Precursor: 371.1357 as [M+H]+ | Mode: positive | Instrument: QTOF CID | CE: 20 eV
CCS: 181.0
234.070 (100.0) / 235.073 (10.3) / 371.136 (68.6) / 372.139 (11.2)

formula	C16H20F2N4O2S
smiles	Cc1nn(C)c(=O)c(-c2nc(CN3CCOC(C(F)F)C3)cs2)c1C
